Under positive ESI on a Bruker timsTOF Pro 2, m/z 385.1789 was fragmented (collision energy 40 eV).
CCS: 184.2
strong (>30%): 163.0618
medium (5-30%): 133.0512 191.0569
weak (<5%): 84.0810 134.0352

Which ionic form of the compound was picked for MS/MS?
[M+H]+
Formula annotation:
C19H21FN6O2
In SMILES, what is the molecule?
Cn1ncc2c(=O)n(CC(=O)N3CCC(Nc4ccccc4F)CC3)cnc21
